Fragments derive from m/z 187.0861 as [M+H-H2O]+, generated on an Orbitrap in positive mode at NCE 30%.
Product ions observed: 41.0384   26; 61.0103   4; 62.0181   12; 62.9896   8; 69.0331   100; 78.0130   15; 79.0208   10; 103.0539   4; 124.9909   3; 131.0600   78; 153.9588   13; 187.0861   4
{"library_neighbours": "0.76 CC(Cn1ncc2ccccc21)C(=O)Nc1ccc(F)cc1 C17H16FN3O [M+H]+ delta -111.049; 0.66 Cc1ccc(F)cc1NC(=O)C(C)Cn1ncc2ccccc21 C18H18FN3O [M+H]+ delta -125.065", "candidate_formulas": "C6H13ClN6 (+1.8 ppm), C11H12N2O2 (-2.4 ppm), C6H12F4N2O (+4.0 ppm)", "formula": "C11H12N2O2", "smiles": "CC(Cn1ncc2ccccc21)C(=O)O"}
